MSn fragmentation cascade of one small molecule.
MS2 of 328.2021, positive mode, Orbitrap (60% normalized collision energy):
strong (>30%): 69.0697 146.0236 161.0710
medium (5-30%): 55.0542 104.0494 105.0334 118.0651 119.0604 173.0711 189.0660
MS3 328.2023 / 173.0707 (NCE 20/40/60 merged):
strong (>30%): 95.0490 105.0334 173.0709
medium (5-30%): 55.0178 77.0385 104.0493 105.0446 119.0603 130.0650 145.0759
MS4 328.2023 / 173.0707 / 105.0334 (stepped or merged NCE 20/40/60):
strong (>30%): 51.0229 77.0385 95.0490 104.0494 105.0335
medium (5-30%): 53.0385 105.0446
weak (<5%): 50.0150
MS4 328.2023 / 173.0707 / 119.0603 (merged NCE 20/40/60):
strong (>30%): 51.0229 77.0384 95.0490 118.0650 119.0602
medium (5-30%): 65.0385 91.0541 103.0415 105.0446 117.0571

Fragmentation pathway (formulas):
C19H26N3O2+, minus C9H17NO gives C10H9N2O+, minus C3H2O gives C7H7N2+
Which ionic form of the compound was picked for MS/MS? [M+H]+. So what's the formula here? C19H25N3O2. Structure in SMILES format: CC1(C)CCC(C(=O)NCCc2nnc(-c3ccccc3)o2)CC1.
